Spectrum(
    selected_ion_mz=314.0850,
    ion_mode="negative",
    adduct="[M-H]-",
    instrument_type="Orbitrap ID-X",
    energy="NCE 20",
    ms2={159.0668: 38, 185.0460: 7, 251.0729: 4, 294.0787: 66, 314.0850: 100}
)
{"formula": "C15H11F2N5O", "smiles": "O=C(Cc1nc(-c2ccccn2)n[nH]1)Nc1cc(F)ccc1F", "name": "N-(2,5-DIFLUOROPHENYL)-2-[3-(PYRIDIN-2-YL)-1H-1,2,4-TRIAZOL-5-YL]ACETAMIDE"}
